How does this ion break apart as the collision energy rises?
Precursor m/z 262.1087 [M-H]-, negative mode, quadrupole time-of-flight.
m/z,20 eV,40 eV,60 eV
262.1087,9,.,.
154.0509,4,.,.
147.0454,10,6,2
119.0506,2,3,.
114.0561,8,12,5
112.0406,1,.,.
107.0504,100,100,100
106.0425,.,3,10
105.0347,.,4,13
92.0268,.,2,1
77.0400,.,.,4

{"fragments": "114.0561 C5H8NO2-; 107.0504 C7H7O-; 106.0425 C7H6O-; 105.0347 C7H5O-", "formula": "C14H17NO4", "smiles": "O=C(COc1ccc(C)cc1)N1CCCC1C(=O)O"}
